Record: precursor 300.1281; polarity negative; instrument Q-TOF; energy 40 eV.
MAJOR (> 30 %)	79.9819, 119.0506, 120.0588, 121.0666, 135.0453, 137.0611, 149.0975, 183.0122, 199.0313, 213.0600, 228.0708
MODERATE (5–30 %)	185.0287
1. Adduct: [M-H]-
2. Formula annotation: C14H23NO4S
3. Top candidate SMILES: CCOc1cc(S(=O)(=O)NC(CC)CO)c(C)cc1C
